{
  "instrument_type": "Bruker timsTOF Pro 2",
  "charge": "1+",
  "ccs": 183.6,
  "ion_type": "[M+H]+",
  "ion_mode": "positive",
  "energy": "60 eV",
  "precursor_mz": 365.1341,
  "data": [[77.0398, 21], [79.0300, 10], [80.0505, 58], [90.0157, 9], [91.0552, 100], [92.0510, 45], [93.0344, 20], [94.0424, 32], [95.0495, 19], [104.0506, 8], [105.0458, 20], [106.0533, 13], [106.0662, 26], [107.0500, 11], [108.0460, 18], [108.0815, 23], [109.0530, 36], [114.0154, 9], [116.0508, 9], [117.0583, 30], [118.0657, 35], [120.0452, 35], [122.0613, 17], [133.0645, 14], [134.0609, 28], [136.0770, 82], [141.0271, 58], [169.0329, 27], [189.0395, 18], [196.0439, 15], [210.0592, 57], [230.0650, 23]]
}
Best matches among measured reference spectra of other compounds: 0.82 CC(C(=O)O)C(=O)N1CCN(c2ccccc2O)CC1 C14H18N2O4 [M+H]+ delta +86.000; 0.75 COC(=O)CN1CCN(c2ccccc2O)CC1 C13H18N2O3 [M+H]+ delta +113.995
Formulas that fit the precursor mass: C12H17N10O2P (-1.5 ppm), C23H18F2O2 (-1.8 ppm), C16H15F3N6O (+2.4 ppm), C15H17FN6O4 (-7.4 ppm); 112 CHNOPSFCl formulas within 10 ppm
Neutral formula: C16H15F3N6O
Main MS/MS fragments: 230.0650 C8H7F3N5+; 189.0395 C6H4F3N4+; 136.0770 C8H10NO+; 134.0609 C8H8NO+; 120.0452 C7H6NO+; 108.0460 C6H6NO+; 95.0495 C6H7O+; 93.0344 C6H5O+
Suggested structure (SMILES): Oc1ccccc1N1CCN(c2ccc3nnc(C(F)(F)F)n3n2)CC1
